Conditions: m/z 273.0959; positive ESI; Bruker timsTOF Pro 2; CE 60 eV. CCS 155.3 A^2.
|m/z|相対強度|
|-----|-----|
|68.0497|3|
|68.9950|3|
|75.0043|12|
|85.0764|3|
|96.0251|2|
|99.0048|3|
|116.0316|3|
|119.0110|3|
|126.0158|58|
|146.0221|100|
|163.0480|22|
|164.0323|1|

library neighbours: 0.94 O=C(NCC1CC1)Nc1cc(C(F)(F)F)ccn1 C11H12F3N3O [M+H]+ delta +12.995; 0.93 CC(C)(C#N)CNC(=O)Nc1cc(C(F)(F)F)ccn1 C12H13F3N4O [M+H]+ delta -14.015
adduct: [M+H]+
formula: C11H11F3N4O
precursor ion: C11H12F3N4O+
groups: nitrile; urea; pyridine; trifluoromethyl
smiles: N#CCCCNC(=O)Nc1cc(C(F)(F)F)ccn1
name: 3-(3-cyanopropyl)-1-[4-(trifluoromethyl)pyridin-2-yl]urea
